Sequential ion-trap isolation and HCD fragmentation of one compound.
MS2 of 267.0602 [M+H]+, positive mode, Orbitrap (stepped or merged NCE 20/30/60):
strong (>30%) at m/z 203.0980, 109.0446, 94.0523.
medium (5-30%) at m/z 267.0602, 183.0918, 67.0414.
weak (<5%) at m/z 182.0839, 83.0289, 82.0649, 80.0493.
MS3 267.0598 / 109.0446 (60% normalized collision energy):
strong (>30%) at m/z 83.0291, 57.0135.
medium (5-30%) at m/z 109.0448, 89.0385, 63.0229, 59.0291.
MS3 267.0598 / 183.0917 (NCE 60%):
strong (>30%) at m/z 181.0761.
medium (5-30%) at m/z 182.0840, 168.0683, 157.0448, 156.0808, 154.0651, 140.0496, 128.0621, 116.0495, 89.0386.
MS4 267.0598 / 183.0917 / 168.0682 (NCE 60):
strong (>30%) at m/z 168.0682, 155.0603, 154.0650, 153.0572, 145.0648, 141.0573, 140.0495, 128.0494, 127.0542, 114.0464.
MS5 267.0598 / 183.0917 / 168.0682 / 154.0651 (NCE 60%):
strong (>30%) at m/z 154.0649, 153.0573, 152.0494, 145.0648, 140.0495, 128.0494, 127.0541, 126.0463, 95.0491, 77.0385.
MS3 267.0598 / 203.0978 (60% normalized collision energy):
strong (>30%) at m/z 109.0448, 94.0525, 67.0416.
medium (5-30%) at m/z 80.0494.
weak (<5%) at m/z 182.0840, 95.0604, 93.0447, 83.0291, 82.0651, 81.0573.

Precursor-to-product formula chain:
C12H12FN2O2S+, minus C5H6N2O2S gives C7H6F+
{"formula": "C12H11FN2O2S", "name": "1-(4-fluorophenyl)-N-(pyridin-3-yl)methanesulfonamide", "smiles": "O=S(=O)(Cc1ccc(F)cc1)Nc1cccnc1"}
